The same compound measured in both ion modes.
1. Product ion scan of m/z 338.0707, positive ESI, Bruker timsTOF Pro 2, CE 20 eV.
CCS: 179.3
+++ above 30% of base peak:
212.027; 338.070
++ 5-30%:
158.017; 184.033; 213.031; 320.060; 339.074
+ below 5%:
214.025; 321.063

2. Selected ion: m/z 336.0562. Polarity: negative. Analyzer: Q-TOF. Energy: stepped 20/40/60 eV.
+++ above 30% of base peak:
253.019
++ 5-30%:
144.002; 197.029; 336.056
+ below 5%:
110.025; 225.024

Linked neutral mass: 337.0634 from 338.0707 as [M+H]+, 337.0635 from 336.0562 as [M-H]-
FORMULA: C15H13ClFN3O3
FRAGMENTS: from the [M-H]- precursor, 253.019 C11H7ClFN2O2-, 197.029 C9H7ClFN2-, 144.002 C6H4ClFN-, 110.025 C5H4NO2-
SMILES: o1nc(C)cc1C(=O)NC1CCN(c2ccc(F)c(Cl)c2)C1=O
